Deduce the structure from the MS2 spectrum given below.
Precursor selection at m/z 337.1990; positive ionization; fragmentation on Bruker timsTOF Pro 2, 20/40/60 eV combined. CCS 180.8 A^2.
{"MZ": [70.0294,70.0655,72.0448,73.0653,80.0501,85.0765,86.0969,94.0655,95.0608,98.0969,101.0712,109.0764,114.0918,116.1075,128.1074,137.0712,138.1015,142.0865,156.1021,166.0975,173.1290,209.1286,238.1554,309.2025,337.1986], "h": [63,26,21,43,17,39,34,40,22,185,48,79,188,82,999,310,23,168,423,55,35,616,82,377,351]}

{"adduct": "[M+H]+", "neutral_mass": "336.1910", "precursor_ion": "C15H25N6O3+", "fragments": "309.2025 C14H25N6O2+; 156.1021 C8H14NO2+; 128.1074 C7H14NO+; 114.0918 C6H12NO+; 98.0969 C6H12N+", "neutral_losses": "CO (carbon monoxide) to 309.2025", "formula": "C15H24N6O3", "rdbe": "7", "groups": "amide; lactam; tertiary amine; piperazine; morpholine", "smiles": "CC1(C)CN(C(=O)Cn2cc(CN3CCNC(=O)C3)nn2)CCO1"}
